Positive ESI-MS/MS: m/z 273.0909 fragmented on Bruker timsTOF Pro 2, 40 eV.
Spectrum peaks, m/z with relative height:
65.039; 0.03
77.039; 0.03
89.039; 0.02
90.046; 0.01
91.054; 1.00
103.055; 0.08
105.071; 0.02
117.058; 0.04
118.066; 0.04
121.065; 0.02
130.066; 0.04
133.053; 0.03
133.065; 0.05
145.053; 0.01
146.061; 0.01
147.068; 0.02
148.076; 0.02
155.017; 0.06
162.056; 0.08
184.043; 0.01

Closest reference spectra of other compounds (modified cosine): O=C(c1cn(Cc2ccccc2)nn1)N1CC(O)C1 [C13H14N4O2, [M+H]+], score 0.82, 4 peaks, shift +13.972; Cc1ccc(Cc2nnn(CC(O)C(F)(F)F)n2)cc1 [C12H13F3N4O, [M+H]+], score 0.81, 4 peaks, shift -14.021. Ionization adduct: [M+H]+. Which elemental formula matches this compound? C11H16N2O4S. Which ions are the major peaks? 162.056 C9H8NO2+; 155.017 C7H7O2S+; 133.065 C9H9O+; 133.053 C8H7NO+; 130.066 C9H8N+; 118.066 C8H8N+; 117.058 C8H7N+; 91.054 C7H7+. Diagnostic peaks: 91.054 = benzyl/tropylium; 77.039 = phenyl. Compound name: 2-methoxy-N-{[3-(methylsulfamoyl)phenyl]methyl}acetamide. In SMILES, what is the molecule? CNS(=O)(=O)c1cccc(CNC(=O)COC)c1.
